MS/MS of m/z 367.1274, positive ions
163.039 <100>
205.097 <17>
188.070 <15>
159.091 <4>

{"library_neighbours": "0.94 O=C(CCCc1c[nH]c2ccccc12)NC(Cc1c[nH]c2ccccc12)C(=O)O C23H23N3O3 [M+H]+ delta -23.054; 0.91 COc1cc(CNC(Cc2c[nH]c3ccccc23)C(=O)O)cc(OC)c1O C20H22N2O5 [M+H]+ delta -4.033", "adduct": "[M+H]+", "candidate_formulas": "C17H22ClF3O3 (-2.3 ppm), C16H14N8O3 (+3.4 ppm), C17H28Cl2O2S (+3.9 ppm), C12H19FN4O8 (+3.9 ppm), C20H18N2O5 (-4.0 ppm); 61 CHNOPSFCl formulas within 5 ppm", "formula": "C20H18N2O5", "class": "Carboxylic acids and derivatives", "groups": "carboxylic acid, amide, phenol, benzene ring, indole", "smiles": "O=C(C=Cc1ccc(O)c(O)c1)NC(Cc1c[nH]c2ccccc12)C(=O)O", "name": "N-Caffeoyltryptophan", "main_family": "Rubiaceae", "instrument": "Orbitrap ID-X", "collision_energy": "NCE 20"}
